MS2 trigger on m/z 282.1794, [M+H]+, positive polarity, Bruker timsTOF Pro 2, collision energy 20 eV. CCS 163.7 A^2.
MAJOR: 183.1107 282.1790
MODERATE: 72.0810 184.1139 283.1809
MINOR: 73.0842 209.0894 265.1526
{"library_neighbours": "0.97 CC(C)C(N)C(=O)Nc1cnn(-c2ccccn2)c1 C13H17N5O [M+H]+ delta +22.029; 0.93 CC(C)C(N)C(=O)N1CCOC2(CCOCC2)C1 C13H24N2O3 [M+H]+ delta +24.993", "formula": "C12H22F3N3O", "precursor_ion": "C12H23F3N3O+", "rdbe": "2", "smiles": "CCCC(N)C(=O)N1CCN(CC(F)(F)F)C(C)C1"}
